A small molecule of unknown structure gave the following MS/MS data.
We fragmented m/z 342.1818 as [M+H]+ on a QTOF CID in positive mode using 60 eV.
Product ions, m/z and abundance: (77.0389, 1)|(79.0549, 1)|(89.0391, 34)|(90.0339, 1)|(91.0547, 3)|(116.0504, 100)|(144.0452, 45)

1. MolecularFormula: C19H23N3O3
2. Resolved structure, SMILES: Cc1c(C#N)cccc1C(=O)N1CCC(C2CCC(C(N)=O)O2)CC1
3. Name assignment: (2R,5S)-5-[1-(3-cyano-2-methylbenzoyl)piperidin-4-yl]oxolane-2-carboxamide
